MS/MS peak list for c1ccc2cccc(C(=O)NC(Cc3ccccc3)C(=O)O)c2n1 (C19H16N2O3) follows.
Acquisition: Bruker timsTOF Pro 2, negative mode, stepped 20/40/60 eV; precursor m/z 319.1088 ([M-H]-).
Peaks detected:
picco 91.055: 72 = C7H7-; picco 116.050: 45 = C8H6N-; picco 118.066: 425 = C8H8N-; picco 128.050: 338 = C9H6N-; picco 183.056: 49 = C11H7N2O-
picco 232.113: 22; picco 275.120: 999 = C18H15N2O-; picco 319.109: 132 = C19H15N2O3-
